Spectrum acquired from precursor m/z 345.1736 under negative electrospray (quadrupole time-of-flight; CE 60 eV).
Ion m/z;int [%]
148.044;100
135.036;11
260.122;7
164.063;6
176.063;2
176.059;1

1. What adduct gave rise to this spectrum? [M-H]-
2. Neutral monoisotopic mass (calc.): 346.1805
3. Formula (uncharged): C18H23FN4O2
4. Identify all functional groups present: amide, alcohol, tertiary amine, benzene ring, piperidine, imidazole, aryl fluoride
5. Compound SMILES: O=C(NC1CC1)C(O)C1CCN(Cc2nc3c(F)cccc3[nH]2)CC1
